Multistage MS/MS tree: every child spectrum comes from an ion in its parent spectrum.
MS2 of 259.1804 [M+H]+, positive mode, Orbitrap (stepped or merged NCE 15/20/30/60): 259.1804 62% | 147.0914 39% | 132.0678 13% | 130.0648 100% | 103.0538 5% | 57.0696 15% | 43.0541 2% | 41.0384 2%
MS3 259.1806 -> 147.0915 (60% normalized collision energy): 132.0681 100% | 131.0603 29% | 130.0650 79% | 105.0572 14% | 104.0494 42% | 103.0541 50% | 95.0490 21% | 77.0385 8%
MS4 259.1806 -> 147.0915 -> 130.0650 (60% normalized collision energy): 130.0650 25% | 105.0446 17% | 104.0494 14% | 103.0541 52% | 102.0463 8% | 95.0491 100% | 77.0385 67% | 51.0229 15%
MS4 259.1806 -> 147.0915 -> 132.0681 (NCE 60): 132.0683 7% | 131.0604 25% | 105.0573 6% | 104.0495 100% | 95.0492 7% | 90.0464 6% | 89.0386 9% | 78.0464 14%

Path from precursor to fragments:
C16H23N2O+ -(C7H12O)-> C9H11N2+ -(H3N)-> C9H8N+
C16H23N2O+ -(C7H12O)-> C9H11N2+ -(CH3)-> C8H8N2+
Which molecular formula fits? C16H22N2O. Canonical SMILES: C(CC(C)(C)C)C(=O)Nc1c(C)[nH]c2ccccc12.
